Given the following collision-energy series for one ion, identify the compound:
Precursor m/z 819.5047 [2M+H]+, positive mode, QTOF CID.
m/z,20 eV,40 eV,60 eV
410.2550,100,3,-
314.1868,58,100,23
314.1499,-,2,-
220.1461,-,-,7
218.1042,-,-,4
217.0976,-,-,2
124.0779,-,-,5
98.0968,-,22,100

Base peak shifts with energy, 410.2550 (C23H32N5O2+) first, then 98.0968 (C6H12N+) at the top of the ramp.
Major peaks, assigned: 410.2550 C23H32N5O2+; 314.1868 C18H24N3O2+; 98.0968 C6H12N+. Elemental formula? C23H31N5O2. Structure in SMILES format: c1cc2[nH]cc(CCNC(=O)N3CCCCCC3c3c(C)n[nH]c3C)c2cc1OC.
